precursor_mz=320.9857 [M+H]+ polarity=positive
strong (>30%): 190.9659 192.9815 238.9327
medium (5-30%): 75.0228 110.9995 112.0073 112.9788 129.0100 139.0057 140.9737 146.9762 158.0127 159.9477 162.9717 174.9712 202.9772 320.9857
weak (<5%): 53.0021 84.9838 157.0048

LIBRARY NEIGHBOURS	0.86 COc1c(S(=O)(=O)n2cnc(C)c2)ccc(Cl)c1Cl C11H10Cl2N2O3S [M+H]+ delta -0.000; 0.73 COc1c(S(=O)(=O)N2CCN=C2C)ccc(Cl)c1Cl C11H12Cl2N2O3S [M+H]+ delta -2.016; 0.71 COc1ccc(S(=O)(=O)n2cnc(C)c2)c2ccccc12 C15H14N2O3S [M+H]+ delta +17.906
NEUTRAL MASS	319.9789
FORMULA	C11H10Cl2N2O3S
FRAGMENTS	238.9327 C7H5Cl2O3S+; 174.9712 C7H5Cl2O+; 159.9477 C6H2Cl2O+
SMILES	COc1cc(Cl)c(S(=O)(=O)n2ccc(C)n2)cc1Cl
NAME	1-(2,5-dichloro-4-methoxybenzenesulfonyl)-3-methyl-1H-pyrazole
INSTRUMENT	Orbitrap ID-X
COLLISION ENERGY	NCE 20/30/60 merged
